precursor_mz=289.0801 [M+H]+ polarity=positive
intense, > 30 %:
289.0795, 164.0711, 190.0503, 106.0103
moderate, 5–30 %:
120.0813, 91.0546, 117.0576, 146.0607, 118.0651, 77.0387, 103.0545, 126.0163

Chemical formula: C12H11F3N2O3
Do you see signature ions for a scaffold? 77.0387 = phenyl
Can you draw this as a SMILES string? O=C(NCC(F)(F)F)c1ccc(N2CCOC2=O)cc1
Instrument: Bruker timsTOF Pro 2
Which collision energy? stepped 20/40/60 eV
Collision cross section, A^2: 162.4
